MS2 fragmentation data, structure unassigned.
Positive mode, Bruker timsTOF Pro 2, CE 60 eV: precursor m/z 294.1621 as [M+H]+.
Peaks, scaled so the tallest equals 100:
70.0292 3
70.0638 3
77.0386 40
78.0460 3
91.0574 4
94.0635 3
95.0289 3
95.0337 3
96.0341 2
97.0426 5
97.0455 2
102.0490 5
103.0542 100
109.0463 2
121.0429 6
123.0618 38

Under [M+H]+, neutral M equals 294.1621 - 1.0073 = 293.1548 Da.
We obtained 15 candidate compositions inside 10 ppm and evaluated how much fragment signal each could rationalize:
C16H24NO2P +1.2 ppm, 74%
C15H20FN3O2 +3.0 ppm, 97%
C15H23N3OS -4.6 ppm, 80%
Note: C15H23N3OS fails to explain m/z 123.0618, but C15H20FN3O2 accounts for it as C8H8F+.
Top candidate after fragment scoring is C15H20FN3O2 at +3.0 ppm with RDBE 7.
Diagnostic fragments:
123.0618 C8H8F+, loss of C7H13N3O2
121.0429 C8H6F+, loss of C7H15N3O2
103.0542 C8H7+, loss of C7H14FN3O2
77.0386 C6H5+, loss of C9H16FN3O2; phenyl
Give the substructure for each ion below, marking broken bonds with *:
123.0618 *CCc1cccc(F)c1
121.0429 *CCc1cccc(F)c1
103.0542 *CCc1cccc(*)c1
77.0386 *c1cccc(*)c1
Spectrum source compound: CC(NC(N)=O)C(=O)N(CCc1cccc(F)c1)C1CC1, C15H20FN3O2.
